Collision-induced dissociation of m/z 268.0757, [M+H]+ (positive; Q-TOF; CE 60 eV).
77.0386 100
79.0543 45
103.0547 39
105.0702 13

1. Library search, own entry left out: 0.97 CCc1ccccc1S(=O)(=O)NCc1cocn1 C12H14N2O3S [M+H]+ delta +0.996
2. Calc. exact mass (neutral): 267.0678
3. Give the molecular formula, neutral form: C11H13N3O3S
4. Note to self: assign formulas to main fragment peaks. 103.0547 C8H7+, 79.0543 C6H7+, 77.0386 C6H5+
5. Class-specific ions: 77.0386 = phenyl
6. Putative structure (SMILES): CCc1cccc(S(=O)(=O)Nc2nonc2C)c1
